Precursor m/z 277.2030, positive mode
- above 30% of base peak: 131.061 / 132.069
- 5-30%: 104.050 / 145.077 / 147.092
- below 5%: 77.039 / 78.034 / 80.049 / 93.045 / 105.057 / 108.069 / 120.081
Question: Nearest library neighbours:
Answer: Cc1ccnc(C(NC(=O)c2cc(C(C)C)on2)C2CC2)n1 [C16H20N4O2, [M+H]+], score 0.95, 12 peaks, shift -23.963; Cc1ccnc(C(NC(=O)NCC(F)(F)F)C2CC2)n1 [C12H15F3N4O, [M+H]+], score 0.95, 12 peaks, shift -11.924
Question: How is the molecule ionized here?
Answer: [M+H]+
Question: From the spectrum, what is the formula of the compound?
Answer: C15H24N4O
Question: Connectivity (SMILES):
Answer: CCN(C(=O)NC(c1nccc(C)n1)C1CC1)C(C)C
Question: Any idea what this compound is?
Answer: 1-[cyclopropyl(4-methylpyrimidin-2-yl)methyl]-3-ethyl-3-(propan-2-yl)urea
Question: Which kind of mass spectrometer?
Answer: Bruker timsTOF Pro 2
Question: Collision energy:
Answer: 60 eV
Question: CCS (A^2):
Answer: 167.0
